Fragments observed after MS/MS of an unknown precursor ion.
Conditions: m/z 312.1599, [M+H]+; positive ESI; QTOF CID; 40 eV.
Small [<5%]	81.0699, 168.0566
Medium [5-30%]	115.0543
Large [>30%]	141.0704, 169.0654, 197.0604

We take [M+H]+, so the intact neutral weighs 312.1599 - 1.0073 = 311.1526 Da.
My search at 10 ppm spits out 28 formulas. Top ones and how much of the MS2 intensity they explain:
C10H23FN5O3P +1.2 ppm, 96%
C19H21NO3 +1.5 ppm, 99%
C12H18FN7O2 +6.5 ppm, 84%
Most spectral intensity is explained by C19H21NO3; it sits at +1.5 ppm with RDBE 10.
Reading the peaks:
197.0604 C13H9O2+, loss of C6H13NO
169.0654 C12H9O+, loss of C7H13NO2
141.0704 C11H9+, loss of C8H13NO3
Output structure CC1CN(C(=O)c2cccc(Oc3ccccc3)c2)CC1CO, formula C19H21NO3.
Isomers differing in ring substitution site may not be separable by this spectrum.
